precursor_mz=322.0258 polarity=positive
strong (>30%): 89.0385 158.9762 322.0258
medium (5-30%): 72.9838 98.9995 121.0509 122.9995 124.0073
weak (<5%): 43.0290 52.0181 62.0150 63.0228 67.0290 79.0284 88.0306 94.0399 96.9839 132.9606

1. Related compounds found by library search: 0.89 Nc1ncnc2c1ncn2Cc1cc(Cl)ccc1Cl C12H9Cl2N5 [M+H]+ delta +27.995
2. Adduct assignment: [M+H]+
3. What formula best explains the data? C13H9Cl2N5O
4. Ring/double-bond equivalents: 11
5. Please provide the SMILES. c1(Cl)ccc(CNC(=O)c2ccc3nncn3n2)c(Cl)c1
6. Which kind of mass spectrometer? Orbitrap ID-X, MSn scans merged into one pseudo-MS2
7. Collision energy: stepped or merged NCE 20/30/40/60
